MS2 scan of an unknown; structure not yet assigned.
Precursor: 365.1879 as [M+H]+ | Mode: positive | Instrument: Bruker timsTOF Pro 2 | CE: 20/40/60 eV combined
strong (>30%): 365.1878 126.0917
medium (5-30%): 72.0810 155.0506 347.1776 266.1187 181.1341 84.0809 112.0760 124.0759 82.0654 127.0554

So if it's [M+H]+, the molecule itself is 365.1879 - 1.0073 = 364.1806 Da.
Mass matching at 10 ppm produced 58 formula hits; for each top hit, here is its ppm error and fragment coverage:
C12H25FN8O2S +0.3 ppm, 94%
C16H26F2N2O5 -1.0 ppm, 94%
C19H25FN2O4 +2.2 ppm, 100%
C15H30ClN4O2P +3.1 ppm, 97%
C12H22F2N8O3 +6.4 ppm, 93%
Fragment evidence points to C19H25FN2O4; deviation +2.2 ppm, 8 rings plus double bonds.
Fragment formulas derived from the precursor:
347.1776 C19H24FN2O3+, loss of water (H2O)
266.1187 C14H17FNO3+, loss of C5H9NO
155.0506 C8H8FO2+, loss of C11H18N2O2
126.0917 C7H12NO+, loss of C12H14FNO3
72.0810 C4H10N+, loss of C15H16FNO4
Assign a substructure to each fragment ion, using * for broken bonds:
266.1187 *C1CCN(C(=O)COc2ccc(OC)c(F)c2)CC1
155.0506 *COc1ccc(OC)c(F)c1
72.0810 *N1CCCC1
Identification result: 2-(3-fluoro-4-methoxyphenoxy)-1-[4-(pyrrolidine-1-carbonyl)piperidin-1-yl]ethan-1-one (C19H25FN2O4) with SMILES COc1ccc(OCC(=O)N2CCC(C(=O)N3CCCC3)CC2)cc1F.
